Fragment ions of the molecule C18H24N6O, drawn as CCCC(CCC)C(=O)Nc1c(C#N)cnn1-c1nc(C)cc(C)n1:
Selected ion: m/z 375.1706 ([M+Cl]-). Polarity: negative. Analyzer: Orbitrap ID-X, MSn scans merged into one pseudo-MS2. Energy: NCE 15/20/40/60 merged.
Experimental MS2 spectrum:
64.0063	16
65.0142	10
90.0093	24	C4N3-
92.0247	8	C4H2N3-
106.0278	20	C4H2N4-
117.0202	33	C5HN4-
123.0555	13
157.0512	9
161.1074	17
215.1293	74	C12H15N4-
339.1930	100	C18H23N6O-
